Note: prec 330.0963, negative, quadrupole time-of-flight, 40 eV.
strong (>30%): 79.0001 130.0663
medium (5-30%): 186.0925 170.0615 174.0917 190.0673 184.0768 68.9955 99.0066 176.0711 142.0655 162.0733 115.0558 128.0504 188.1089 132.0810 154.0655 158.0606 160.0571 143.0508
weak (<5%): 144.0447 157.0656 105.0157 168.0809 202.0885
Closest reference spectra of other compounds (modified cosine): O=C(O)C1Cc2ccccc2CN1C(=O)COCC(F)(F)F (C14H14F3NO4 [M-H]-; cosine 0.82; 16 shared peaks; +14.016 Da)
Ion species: [M-H]-
MONOISOTOPIC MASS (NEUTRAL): 331.1031
Formula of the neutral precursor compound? C15H16F3NO4
Major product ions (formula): 186.0925 C12H12NO-; 174.0917 C11H12NO-; 170.0615 C11H8NO-; 130.0663 C9H8N-; 79.0001 C2HF2O-
Going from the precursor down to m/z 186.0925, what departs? C3H3F3O3
Compound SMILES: CC(OCC(F)(F)F)C(=O)N1Cc2ccccc2CC1C(=O)O
What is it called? 2-[2-(2,2,2-trifluoroethoxy)propanoyl]-1,2,3,4-tetrahydroisoquinoline-3-carboxylic acid
